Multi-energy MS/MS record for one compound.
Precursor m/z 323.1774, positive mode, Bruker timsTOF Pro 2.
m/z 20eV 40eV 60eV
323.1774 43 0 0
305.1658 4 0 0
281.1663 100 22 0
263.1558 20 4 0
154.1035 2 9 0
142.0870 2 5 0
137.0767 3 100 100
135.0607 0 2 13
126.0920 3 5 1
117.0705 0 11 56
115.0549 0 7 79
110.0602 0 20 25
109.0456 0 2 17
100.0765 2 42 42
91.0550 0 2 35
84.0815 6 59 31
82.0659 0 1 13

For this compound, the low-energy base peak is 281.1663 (C15H22FN2O2+) and the high-energy base peak is 137.0767 (C9H10F+).
Question: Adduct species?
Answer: [M+H]+
Question: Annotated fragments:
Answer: 281.1663 C15H22FN2O2+, 263.1558 C15H20FN2O+, 137.0767 C9H10F+, 135.0607 C9H8F+, 110.0602 C6H8NO+, 109.0456 C7H6F+, 100.0765 C5H10NO+, 84.0815 C5H10N+
Question: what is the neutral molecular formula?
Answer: C17H23FN2O3
Question: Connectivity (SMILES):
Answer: CC(=O)N1CCCC(O)(C(=O)NCCc2ccc(F)cc2C)C1
Question: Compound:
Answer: 1-acetyl-N-[2-(4-fluoro-2-methylphenyl)ethyl]-3-hydroxypiperidine-3-carboxamide
